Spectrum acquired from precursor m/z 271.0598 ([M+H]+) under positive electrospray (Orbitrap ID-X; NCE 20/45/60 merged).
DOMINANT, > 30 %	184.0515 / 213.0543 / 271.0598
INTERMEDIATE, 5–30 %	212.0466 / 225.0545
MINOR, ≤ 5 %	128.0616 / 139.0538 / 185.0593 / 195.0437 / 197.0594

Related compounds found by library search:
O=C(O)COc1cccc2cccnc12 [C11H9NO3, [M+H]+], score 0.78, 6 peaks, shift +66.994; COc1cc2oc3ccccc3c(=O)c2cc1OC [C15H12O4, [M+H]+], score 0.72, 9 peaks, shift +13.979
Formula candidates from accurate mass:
C13H12F2O2S (-0.3 ppm), C15H10O5 (-1.1 ppm), C9H19O3PS2 (+4.4 ppm); 21 CHNOPSFCl formulas within 5 ppm
Neutral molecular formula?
C15H10O5
Assigned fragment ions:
225.0545 C14H9O3+, 213.0543 C13H9O3+, 212.0466 C13H8O3+, 195.0437 C13H7O2+, 184.0515 C12H8O2+
Structure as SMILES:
c1cccc2c(=O)c3ccc(OCC(=O)O)cc3oc12
State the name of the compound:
2-((9-oxo-9H-xanthen-3-yl)oxy)acetic acid
